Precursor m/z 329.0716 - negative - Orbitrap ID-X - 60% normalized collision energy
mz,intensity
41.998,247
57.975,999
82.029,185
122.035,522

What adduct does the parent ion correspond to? [M-H]-. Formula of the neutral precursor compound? C15H14N4O3S. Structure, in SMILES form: Cc1cc(NC(=O)CSc2nnc(-c3ccccc3C)o2)no1.
